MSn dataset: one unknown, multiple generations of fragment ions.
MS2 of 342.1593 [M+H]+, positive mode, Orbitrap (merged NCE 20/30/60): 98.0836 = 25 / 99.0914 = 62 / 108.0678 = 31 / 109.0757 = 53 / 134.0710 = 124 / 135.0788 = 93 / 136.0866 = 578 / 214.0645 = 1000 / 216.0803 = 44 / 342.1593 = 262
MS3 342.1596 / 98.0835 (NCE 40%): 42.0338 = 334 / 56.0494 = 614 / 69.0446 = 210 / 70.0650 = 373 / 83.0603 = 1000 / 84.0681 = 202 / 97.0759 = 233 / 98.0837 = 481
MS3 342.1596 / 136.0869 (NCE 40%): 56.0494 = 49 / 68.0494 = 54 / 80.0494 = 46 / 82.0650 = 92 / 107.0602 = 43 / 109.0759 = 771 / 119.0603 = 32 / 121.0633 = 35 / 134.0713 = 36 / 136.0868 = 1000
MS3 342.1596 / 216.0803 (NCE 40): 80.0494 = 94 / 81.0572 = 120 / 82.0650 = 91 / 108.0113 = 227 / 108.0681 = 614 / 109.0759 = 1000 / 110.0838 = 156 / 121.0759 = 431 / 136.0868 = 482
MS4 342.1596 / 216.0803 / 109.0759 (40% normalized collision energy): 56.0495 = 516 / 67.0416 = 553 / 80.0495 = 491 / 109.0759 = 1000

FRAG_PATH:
C14H24N5O3S+, minus C9H14N3O3S gives C5H10N2+
C14H24N5O3S+, minus C7H14N2O3S gives C7H10N3+
C14H24N5O3S+, minus C6H10N2O gives C8H14N3O2S+, minus C2H5NO2S gives C6H9N2+
1. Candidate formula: C14H23N5O3S
2. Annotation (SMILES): CN1CCN(C(=O)C2c3cnn(C)c3CCN2S(C)(=O)=O)CC1
